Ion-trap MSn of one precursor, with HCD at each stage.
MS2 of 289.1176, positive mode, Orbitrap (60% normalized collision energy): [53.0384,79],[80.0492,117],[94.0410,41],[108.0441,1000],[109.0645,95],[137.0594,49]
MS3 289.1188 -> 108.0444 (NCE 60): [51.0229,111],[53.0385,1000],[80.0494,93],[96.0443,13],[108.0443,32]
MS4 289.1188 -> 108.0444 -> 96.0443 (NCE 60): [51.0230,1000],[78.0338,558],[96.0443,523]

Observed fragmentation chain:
C15H17N2O4+ -(C9H11NO3)-> C6H6NO+ -(C)-> C5H6NO+
adduct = [M+H]+
formula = C15H16N2O4
smiles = COc1ccc(C(NC(=O)c2c[nH]cc2C)C(=O)O)cc1
